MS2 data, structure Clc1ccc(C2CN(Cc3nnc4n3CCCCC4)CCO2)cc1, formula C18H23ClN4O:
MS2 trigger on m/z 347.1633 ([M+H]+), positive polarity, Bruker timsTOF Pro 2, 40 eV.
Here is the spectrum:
s (>30%)	210.0684, 180.0579
m (5-30%)	138.1029, 139.0313, 125.0157, 151.0299
w (<5%)	145.0891, 130.0653, 103.0549, 152.0260
